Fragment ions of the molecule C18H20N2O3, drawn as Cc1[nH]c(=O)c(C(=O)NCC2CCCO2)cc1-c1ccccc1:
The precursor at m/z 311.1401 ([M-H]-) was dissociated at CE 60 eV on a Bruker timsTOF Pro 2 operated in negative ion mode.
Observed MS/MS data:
# mass/charge	intensity [%]	Ion
82.0299	5	C4H4NO-
101.0399	2
115.0548	7
116.0499	4
117.0338	5
139.0541	2
140.0501	12	C10H6N-
141.0701	24
142.0659	54	C10H8N-
143.0499	14
155.0734	9
166.0664	9	C12H8N-
167.0508	3	C12H7O-
168.0459	100	C11H6NO-
182.0610	19	C12H8NO-
184.0771	89	C12H10NO-
CCS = 182.8
